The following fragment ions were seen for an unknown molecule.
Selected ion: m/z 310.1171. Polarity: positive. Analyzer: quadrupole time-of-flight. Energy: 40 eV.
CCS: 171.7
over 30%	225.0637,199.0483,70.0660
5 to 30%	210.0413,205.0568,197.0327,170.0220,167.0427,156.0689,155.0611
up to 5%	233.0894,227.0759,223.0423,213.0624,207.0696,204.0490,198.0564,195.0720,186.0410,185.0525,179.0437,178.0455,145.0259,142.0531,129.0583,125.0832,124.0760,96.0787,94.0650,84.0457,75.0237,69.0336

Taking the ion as [M+H]+, the neutral mass is 310.1171 - 1.0073 = 309.1098 Da.
formula_candidates=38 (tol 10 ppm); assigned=C15H14F3N3O; error=+3.0 ppm; rdbe=9
Product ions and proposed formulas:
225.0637 C11H8F3N2+, loss of C4H7NO
210.0413 C10H5F3N2+, loss of C5H10NO
205.0568 C11H7F2N2+, loss of C4H8FNO
199.0483 C9H6F3N2+, loss of C6H9NO
197.0327 C9H4F3N2+, loss of C6H11NO
170.0220 C8H3F3N+, loss of C7H12N2O
70.0660 C4H8N+, loss of C11H7F3N2O; pyrrolinium (proline/pyrrolidine immonium)
69.0336 C4H5O+, loss of C11H10F3N3
Each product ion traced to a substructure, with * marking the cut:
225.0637 *CCC(*)Nc1ccc(C#N)c(C(F)(F)F)c1
210.0413 *CC(*)Nc1ccc(C#N)c(C(F)(F)F)c1
199.0483 *C(*)Nc1ccc(C#N)c(C(F)(F)F)c1
197.0327 *C(*)Nc1ccc(C#N)c(C(F)(F)F)c1
It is 4-[(1-cyclopropyl-2-oxopyrrolidin-3-yl)amino]-2-(trifluoromethyl)benzonitrile, C15H14F3N3O; SMILES string N#Cc1ccc(NC2CCN(C3CC3)C2=O)cc1C(F)(F)F.
Stereo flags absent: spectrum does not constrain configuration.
